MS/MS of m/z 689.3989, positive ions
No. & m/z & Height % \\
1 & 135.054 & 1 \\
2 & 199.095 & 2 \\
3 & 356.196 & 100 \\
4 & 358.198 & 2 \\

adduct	[2M+Na]+
formula	C18H27N3O3
groups	amide; methoxy; tertiary amine; benzene ring; pyrrolidine
smiles	COCC1(C(N)=O)CCCN1CC(=O)N(C)Cc1ccccc1C
name	2-(methoxymethyl)-1-({methyl[(2-methylphenyl)methyl]carbamoyl}methyl)pyrrolidine-2-carboxamide
instrument	Bruker timsTOF Pro 2
collision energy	60 eV
ccs	263.1
